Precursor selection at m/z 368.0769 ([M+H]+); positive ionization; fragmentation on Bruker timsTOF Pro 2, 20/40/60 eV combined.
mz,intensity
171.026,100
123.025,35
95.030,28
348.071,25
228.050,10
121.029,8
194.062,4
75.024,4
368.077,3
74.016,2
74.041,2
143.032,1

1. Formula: C17H15F2NO4S
2. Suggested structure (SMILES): c1cccc2c1S(=O)(=O)CCN(C(=O)c1ccccc1OC(F)F)C2
